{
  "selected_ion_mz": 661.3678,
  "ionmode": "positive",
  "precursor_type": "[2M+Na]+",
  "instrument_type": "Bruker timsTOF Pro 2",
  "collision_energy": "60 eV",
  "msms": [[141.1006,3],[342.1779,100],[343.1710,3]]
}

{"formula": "C17H25N3O3", "smiles": "COc1ccc(CCNC(=O)C(C)N2CCC(C(N)=O)C2)cc1"}
